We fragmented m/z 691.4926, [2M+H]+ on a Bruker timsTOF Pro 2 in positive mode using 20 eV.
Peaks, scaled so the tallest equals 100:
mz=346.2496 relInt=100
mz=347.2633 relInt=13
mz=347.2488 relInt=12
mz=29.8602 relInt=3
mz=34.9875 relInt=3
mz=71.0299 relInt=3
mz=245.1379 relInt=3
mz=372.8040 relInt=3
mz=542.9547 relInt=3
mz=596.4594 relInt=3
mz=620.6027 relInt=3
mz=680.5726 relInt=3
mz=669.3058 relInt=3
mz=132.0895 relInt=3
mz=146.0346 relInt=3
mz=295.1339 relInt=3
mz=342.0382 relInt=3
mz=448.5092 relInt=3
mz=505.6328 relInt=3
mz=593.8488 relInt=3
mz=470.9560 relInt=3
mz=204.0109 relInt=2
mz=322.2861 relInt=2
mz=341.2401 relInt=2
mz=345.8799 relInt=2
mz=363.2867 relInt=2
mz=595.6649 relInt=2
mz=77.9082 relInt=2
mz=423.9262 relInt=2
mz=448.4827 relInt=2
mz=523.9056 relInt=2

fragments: 346.2496 C20H32N3O2+
formula: C20H31N3O2
smiles: CN1CCN(Cc2cccc(C(=O)NC3CCCOC3(C)C)c2)CC1
